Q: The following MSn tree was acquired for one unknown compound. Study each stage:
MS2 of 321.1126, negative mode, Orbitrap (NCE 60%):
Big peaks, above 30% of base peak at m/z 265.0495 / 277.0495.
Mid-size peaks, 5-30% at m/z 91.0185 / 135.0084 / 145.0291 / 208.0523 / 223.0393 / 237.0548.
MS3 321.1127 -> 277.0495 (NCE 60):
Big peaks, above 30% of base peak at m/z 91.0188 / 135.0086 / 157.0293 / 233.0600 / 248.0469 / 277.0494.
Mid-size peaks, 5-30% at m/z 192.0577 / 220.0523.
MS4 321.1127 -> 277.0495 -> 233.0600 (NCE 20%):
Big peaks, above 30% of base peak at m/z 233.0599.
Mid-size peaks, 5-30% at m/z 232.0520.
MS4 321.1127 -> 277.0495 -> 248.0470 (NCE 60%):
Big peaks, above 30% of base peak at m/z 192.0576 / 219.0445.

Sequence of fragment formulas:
C20H17O4- -(C3H8)-> C17H9O4- -(CO2)-> C16H9O2-
C20H17O4- -(C3H8)-> C17H9O4- -(CHO)-> C16H8O3-
{"adduct": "[M-H]-", "formula": "C20H18O4", "np_class": "Shikimates and Phenylpropanoids > Isoflavonoids", "name": "Neobavaisoflavone", "smiles": "CC(C)=CCc1cc(-c2coc3cc(O)ccc3c2=O)ccc1O", "main_family": "Fabaceae"}
